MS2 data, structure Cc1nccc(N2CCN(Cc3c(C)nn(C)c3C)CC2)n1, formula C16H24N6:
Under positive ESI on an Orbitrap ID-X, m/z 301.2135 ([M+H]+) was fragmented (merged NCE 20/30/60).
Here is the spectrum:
M/Z;Intensity;assignment
56.0493;5;C3H6N+
94.0523;5;C5H6N2+
122.0711;2;C6H8N3+
123.0914;100;C7H11N2+
136.0868;6;C7H10N3+
150.1024;3;C8H12N3+
218.0976;3;
301.2139;4;C16H25N6+
